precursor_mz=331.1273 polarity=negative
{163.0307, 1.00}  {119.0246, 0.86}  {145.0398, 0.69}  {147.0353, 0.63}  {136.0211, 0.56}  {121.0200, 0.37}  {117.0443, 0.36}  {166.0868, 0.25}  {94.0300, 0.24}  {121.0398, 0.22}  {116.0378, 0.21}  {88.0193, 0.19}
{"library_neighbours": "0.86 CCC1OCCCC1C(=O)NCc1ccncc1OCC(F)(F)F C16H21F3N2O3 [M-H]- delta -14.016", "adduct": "[M-H]-", "neutral_mass": "332.1348", "formula": "C15H19F3N2O3", "fragments": "145.0398 C8H5N2O-; 119.0246 C6H3N2O-; 117.0443 C7H5N2-", "rdbe": "6", "name": "(2S,3S)-2-methyl-N-{[3-(2,2,2-trifluoroethoxy)pyridin-4-yl]methyl}oxane-3-carboxamide", "smiles": "FC(F)(F)COc1cnccc1CNC(=O)C1CCCOC1C", "instrument": "Bruker timsTOF Pro 2", "collision_energy": "60 eV", "ccs": "170.3"}
